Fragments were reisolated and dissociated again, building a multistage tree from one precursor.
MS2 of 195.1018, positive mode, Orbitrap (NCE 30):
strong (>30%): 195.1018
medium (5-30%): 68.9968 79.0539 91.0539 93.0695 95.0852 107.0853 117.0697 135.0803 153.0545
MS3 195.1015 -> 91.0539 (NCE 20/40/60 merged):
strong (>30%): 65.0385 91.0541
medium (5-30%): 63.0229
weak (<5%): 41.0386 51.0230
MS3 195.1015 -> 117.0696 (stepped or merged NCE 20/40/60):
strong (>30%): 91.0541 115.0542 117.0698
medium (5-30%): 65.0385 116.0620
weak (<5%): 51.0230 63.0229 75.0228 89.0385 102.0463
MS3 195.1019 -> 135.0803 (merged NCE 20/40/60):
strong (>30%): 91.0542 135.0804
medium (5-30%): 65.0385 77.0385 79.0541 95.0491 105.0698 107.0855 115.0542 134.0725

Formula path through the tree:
C11H15O3+ -(C4H8O3)-> C7H7+
C11H15O3+ -(C2H6O3)-> C9H9+
C11H15O3+ -(C2H4O2)-> C9H11O+
ADDUCT	[M+H]+
FORMULA	C11H14O3
SMILES	O=c1cc(OC)c(C=CCC)c(C)o1
NAME	5-[(E)-but-1-enyl]-4-methoxy-6-methylpyran-2-one
